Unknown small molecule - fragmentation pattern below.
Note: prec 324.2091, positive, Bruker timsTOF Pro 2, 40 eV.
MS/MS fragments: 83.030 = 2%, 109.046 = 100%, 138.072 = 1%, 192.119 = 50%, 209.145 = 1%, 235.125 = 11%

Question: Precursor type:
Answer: [M+H]+
Question: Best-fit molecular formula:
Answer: C17H26FN3O2
Question: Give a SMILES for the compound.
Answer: CCC(CO)NC(=O)NC1CCN(Cc2ccccc2F)CC1
